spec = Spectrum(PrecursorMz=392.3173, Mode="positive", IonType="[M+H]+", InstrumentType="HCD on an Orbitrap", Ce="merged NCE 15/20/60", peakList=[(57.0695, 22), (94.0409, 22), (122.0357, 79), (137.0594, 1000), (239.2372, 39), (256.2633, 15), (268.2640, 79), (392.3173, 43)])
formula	C24H41NO3
groups	amide; phenol; methoxy; benzene ring; long alkyl chain
smiles	CCCCCCCCCCCCCCCC(=O)NCc1ccc(O)c(OC)c1
name	Palvanil
